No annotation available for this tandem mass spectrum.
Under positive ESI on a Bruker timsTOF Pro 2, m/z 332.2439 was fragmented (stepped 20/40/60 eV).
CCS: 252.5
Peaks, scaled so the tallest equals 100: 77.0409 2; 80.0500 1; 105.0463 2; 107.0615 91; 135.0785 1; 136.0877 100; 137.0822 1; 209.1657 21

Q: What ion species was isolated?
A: [M+H]+
Q: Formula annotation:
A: C18H29N5O
Q: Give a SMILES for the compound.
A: CN(Cc1cnn2c1CNCC2)C1CCN(C2CCCCC2)C1=O
